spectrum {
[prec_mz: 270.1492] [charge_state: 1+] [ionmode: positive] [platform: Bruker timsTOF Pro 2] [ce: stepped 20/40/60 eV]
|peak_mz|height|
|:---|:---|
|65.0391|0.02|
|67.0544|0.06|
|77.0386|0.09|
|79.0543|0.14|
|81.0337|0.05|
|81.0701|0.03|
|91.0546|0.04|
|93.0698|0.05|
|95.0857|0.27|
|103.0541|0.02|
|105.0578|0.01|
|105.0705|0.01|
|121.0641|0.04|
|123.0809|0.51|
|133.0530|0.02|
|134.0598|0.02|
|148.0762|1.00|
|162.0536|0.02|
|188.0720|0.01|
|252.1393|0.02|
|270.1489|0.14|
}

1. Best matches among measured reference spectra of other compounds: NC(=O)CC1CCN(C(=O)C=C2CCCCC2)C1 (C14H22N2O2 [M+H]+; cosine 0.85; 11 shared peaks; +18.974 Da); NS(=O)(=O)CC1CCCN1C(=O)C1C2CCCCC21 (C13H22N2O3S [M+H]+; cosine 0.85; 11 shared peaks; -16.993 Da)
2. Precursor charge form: [M+H-NH3]+
3. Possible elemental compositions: C17H22N2O2 (+1.2 ppm), C7H20F2N8O2 (+2.6 ppm), C12H23ClN6 (+4.2 ppm), C16H27ClO2 (-5.2 ppm); 16 CHNOPSFCl formulas within 10 ppm
4. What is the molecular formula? C17H22N2O2
5. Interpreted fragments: 148.0762 C9H10NO+; 123.0809 C8H11O+; 95.0857 C7H11+
6. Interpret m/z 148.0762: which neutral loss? C8H10O
7. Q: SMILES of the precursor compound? C12CCCCC1C2C(=O)N1CCOc2cc(CN)ccc21
